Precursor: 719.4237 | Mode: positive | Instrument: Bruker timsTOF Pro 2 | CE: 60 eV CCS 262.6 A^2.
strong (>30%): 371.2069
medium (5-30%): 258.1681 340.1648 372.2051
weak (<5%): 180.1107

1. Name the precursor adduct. [2M+Na]+
2. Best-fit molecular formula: C18H28N4O3
3. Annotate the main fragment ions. 180.1107 C7H15N3NaO+
4. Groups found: amide; tertiary amine; urea; benzene ring; piperazine
5. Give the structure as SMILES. C1CN(C(=O)CNC(=O)NC)C(C)CN1Cc1ccccc1OCC
